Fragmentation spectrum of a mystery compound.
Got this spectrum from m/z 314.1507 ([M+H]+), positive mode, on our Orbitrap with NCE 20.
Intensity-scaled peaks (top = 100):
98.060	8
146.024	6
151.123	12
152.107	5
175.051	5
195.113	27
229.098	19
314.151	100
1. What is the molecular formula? C17H19N3O3
2. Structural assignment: O=C(c1cc2ncccc2o1)N1CCCC(N2CCCC2=O)C1
